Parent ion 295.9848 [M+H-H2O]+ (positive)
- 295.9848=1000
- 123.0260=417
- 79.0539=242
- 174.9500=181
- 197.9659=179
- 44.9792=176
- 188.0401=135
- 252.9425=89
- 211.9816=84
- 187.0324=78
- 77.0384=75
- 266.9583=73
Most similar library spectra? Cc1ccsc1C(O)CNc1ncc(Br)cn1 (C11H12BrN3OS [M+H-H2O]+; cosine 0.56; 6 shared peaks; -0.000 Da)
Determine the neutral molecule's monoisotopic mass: 312.9884
What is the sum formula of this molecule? C11H12BrN3OS
Can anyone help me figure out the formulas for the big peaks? 266.9583 C10H8BrN2S+; 211.9816 C7H7BrN3+; 197.9659 C6H5BrN3+; 123.0260 C7H7S+
What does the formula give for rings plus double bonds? 7
Output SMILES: C(C)(O)(CNc1ncc(Br)cn1)c1cccs1
MS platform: Orbitrap ID-X, MSn scans merged into one pseudo-MS2
Which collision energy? merged NCE 20/40/45/60
